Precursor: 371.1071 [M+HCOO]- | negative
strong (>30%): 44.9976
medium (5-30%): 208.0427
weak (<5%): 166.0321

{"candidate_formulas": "C18H18N2O2S (0.0 ppm), C12H24Cl2N4S (-3.0 ppm), C15H19FN2O3S (-3.5 ppm); 30 CHNOPSFCl formulas within 5 ppm", "formula": "C18H18N2O2S", "precursor_ion": "C19H19N2O4S-", "groups": "amide, benzene ring, thiophene", "smiles": "c1cc(-c2nocc2CCC(=O)NCc2cccs2)ccc1C", "name": "3-[3-(4-METHYLPHENYL)-1,2-OXAZOL-4-YL]-N-[(THIOPHEN-2-YL)METHYL]PROPANAMIDE", "instrument": "Orbitrap ID-X", "collision_energy": "NCE 15/20 merged"}
